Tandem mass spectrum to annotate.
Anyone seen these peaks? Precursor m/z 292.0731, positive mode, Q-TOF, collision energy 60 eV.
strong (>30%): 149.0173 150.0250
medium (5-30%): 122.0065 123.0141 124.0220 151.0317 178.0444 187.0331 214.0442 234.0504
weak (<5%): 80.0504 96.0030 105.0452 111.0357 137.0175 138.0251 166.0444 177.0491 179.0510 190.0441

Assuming [M+H]+, what neutral mass results? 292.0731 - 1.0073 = 291.0658 Da.
With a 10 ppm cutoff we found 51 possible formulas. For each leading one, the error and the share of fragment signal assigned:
C13H16ClF2NS -0.6 ppm, 100%
C11H12F3N3OS +1.7 ppm, 100%
C9H14F4NO3P +3.7 ppm, 100%
C14H11F2N3S +5.7 ppm, 100%
Same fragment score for C11H12F3N3OS and C14H11F2N3S; reported formula C11H12F3N3OS (error +1.7 ppm, RDBE 6).
Key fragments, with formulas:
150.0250 C7H6N2S+, loss of C4H7F3NO
149.0173 C7H5N2S+, loss of C4H8F3NO
Name: 1,1,1-trifluoro-2-methyl-3-({5-methylthieno[2,3-d]pyrimidin-4-yl}amino)propan-2-ol; Formula: C11H12F3N3OS; SMILES: Cc1csc2ncnc(NCC(C)(O)C(F)(F)F)c12
